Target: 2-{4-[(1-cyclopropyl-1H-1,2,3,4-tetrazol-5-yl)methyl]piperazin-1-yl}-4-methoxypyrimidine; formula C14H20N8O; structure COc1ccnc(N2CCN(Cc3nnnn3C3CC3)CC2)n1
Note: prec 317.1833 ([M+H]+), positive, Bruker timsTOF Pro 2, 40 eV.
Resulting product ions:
178.0978 [1000] "C9H12N3O+" | 152.0823 [698] "C7H10N3O+" | 207.1245 [191] "C10H15N4O+" | 126.0665 [132] "C5H8N3O+"
82.0653 [119] "C5H8N+" | 109.0400 [59] "C5H5N2O+" | 176.0822 [55] "C9H10N3O+" | 150.0669 [43] "C7H8N3O+"
138.0659 [42] "C6H8N3O+" | 164.0819 [34] "C8H10N3O+" | 204.0664 [33] | 192.1012 [28]
